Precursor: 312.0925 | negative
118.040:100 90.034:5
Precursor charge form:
[M-H]-
Mass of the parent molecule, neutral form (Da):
313.0997
Formulas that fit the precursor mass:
C15H15N5OS (+0.1 ppm), C10H18F2N3O4P (-1.7 ppm), C12H13F2N5O3 (+3.6 ppm), C10H15F4N5S (+4.3 ppm), C14H19NO5S (+4.4 ppm); 20 CHNOPSFCl formulas within 5 ppm
What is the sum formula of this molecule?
C15H15N5OS
What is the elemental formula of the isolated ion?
C15H14N5OS-
Molecular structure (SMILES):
CC(=NNC(=O)CCn1nnc2ccccc21)c1cccs1
Instrument:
Orbitrap ID-X
Energy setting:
60% (normalized)
